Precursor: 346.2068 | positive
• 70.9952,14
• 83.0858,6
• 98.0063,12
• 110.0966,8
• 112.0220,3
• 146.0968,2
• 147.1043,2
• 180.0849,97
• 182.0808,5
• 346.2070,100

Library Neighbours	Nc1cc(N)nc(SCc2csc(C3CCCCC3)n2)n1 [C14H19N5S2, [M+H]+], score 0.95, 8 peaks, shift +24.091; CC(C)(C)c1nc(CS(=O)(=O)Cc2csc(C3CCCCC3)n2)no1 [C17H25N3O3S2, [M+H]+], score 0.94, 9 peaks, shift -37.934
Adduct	[M+H]+
Formula	C18H27N5S
Groups	secondary amine; thiazole
Smiles	Cc1nnc2n1CC(CNCc1csc(C3CCCCC3)n1)CC2
Name	[(2-cyclohexyl-1,3-thiazol-4-yl)methyl]({3-methyl-5H,6H,7H,8H-[1,2,4]triazolo[4,3-a]pyridin-6-yl}methyl)amine
Instrument	Bruker timsTOF Pro 2
Collision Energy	stepped 20/40/60 eV
Ccs	182.8
